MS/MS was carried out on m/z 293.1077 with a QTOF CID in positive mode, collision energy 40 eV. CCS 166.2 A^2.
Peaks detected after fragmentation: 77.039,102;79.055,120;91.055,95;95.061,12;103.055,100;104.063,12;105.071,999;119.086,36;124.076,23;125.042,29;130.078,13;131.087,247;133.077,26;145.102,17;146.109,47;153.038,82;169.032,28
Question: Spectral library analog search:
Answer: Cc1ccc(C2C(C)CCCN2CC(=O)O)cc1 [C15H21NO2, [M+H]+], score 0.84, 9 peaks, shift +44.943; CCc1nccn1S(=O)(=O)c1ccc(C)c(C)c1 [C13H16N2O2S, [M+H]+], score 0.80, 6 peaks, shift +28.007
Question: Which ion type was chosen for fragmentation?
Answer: [M+H]+
Question: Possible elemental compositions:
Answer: C13H13F5N2 (+1.8 ppm), C13H16N4O2S (+3.5 ppm), C9H16N4O7 (-5.1 ppm); 42 CHNOPSFCl formulas within 10 ppm
Question: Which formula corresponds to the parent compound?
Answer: C13H16N4O2S
Question: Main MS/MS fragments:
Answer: 105.071 C8H9+, 103.055 C8H7+, 77.039 C6H5+
Question: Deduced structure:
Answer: Cc1ccc(S(=O)(=O)Cc2nnnn2C2CC2)cc1C
